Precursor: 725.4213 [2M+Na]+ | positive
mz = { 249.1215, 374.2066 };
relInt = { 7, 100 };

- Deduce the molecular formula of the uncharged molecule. C18H29N3O4
- Annotate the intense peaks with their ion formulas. 249.1215 C11H18N2NaO3+
- Rings/DBs: 6
- 2D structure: O=C(O)C(CNC(=O)C1CCCN(C(=O)N2CCCC2)C1)CC1CC1
- Instrument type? Bruker timsTOF Pro 2
- Which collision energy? 60 eV
- Collision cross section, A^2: 264.4
